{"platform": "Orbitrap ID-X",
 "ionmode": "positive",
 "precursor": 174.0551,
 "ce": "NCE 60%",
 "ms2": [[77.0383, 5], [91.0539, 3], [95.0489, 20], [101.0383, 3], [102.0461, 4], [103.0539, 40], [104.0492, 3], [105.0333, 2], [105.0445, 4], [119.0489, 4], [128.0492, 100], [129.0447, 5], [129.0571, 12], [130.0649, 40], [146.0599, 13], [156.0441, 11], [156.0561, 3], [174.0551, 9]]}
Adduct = [M+H]+
Formula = C10H7NO2
Smiles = c1cc(C(=O)O)c2cnccc2c1
Name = Isoquinoline-8-carboxylic acid
